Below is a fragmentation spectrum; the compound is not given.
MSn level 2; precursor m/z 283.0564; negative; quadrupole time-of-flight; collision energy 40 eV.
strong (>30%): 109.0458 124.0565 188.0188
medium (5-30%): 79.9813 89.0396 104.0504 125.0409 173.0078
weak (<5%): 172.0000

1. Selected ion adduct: [M-H]-
2. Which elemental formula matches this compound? C12H13FN2O3S
3. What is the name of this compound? 3-fluoro-5-methyl-N-[(3-methyl-1,2-oxazol-5-yl)methyl]benzene-1-sulfonamide
4. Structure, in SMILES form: Cc1cc(F)cc(S(=O)(=O)NCc2cc(C)no2)c1
